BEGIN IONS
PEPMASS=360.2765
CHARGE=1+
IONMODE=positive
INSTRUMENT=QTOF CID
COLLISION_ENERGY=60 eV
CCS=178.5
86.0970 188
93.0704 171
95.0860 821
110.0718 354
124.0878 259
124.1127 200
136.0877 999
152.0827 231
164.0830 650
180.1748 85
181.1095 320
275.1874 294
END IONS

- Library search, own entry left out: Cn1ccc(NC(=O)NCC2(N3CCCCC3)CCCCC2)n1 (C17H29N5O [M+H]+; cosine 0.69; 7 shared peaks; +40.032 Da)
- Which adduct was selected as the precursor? [M+H]+
- Neutral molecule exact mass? 359.2685
- Formula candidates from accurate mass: C20H33N5O (+2.0 ppm), C20H41NS2 (+3.3 ppm), C19H37NO5 (+5.7 ppm), C17H37N5OS (-7.4 ppm); 9 CHNOPSFCl formulas within 10 ppm
- Neutral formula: C20H33N5O
- Loss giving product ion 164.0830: C12H24N2
- Detected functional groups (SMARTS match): amide, tertiary amine, piperidine
- Which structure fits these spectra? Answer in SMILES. Cc1nnc2n1CC(C(=O)NCC1(N3CCCCC3)CCCCC1)CC2
